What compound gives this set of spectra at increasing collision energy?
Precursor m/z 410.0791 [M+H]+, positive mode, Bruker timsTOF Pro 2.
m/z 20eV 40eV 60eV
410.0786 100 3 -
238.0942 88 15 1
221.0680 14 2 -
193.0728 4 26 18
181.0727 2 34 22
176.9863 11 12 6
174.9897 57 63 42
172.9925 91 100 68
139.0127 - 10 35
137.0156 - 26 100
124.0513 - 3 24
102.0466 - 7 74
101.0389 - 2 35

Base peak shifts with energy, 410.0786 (C17H18Cl2N5O3+) first, then 137.0156 (C8H6Cl+) at the top of the ramp.
Q: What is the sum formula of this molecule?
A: C17H17Cl2N5O3
Q: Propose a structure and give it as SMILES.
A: CC(NC(=O)Cn1cnc2c1c(=O)n(C)c(=O)n2C)c1ccc(Cl)cc1Cl
